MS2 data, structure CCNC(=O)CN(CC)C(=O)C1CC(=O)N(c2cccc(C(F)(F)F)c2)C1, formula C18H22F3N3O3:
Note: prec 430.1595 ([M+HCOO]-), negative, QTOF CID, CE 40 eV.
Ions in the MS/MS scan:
160.0380|100
254.0424|63
152.0717|45
140.0720|45
129.1039|41
111.0328|8
123.0327|8
256.0596|7
Ion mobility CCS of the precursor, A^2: 198.7
